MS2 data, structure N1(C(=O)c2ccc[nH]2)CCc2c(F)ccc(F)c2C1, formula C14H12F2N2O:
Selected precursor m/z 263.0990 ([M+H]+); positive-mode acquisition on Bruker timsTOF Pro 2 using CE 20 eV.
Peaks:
94.029 / 43
153.052 / 30
170.078 / 62
178.047 / 5
196.057 / 100
263.099 / 55
